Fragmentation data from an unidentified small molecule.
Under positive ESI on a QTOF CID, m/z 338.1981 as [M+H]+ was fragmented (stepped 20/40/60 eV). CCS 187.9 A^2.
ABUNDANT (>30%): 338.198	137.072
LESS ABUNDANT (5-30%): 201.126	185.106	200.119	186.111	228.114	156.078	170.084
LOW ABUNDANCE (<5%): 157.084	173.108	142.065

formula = C19H23N5O
groups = amide, benzene ring, pyridine, pyrazole
smiles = Cc1nn(C)c(C)c1C(=O)NCc1cc(N(C)C)nc2ccccc12
name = N-{[2-(dimethylamino)quinolin-4-yl]methyl}-1,3,5-trimethyl-1H-pyrazole-4-carboxamide
